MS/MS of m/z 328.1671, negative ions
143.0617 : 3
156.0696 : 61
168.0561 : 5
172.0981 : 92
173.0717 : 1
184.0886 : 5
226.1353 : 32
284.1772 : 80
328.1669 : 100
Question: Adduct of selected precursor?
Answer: [M-H]-
Question: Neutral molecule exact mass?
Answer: 329.1739
Question: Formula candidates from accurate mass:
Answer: C11H29ClN5O2P (-1.1 ppm), C18H23N3O3 (+1.3 ppm), C13H24ClN7O (+3.9 ppm), C12H25F2N3O5 (-5.6 ppm), C11H20FN9O2 (+6.0 ppm); 35 CHNOPSFCl formulas within 10 ppm
Question: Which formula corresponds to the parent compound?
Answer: C18H23N3O3
Question: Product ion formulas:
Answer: 284.1772 C17H22N3O-, 226.1353 C14H16N3-, 172.0981 C8H14NO3-, 168.0561 C10H6N3-, 156.0696 C10H8N2-
Question: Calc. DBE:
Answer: 9
Question: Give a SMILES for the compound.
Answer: CC1(C)CN(Cc2cc(-c3ccccc3)n[nH]2)CC(CC(=O)O)O1
Question: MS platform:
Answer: Bruker timsTOF Pro 2
Question: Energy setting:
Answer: 20/40/60 eV combined
Question: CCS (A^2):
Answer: 184.8
